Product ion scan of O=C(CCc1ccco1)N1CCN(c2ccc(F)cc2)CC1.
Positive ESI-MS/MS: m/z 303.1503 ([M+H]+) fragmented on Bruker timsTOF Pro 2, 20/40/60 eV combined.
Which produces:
81.0336:43[C5H5O+] 91.0543:2 109.0453:2[C7H6F+] 124.0558:2[C7H7FN+] 136.0563:8[C8H7FN+] 138.0719:41[C8H9FN+] 179.0985:6[C10H12FN2+] 181.1144:100[C10H14FN2+] 192.1028:2[C11H14NO2+] 260.1085:6[C15H15FNO2+] 303.1509:29[C17H20FN2O2+]
